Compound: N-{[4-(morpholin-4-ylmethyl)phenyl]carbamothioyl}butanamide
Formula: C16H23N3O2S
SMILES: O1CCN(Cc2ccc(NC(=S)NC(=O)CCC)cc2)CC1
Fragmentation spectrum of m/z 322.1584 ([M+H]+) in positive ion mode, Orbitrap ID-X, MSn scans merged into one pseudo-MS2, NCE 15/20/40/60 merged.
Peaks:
abundant (above 30% of base peak) | 148.021 [C8H6NS+],235.090 [C12H15N2OS+]
less abundant (5-30%) | 44.979 [CHS+],77.038 [C6H5+],89.038 [C7H5+],90.046 [C7H6+],104.049 [C7H6N+],106.065 [C7H8N+],121.010 [C7H5S+],123.026
low abundance (below 5%) | 79.054 [C6H7+],95.049,322.158 [C16H24N3O2S+]
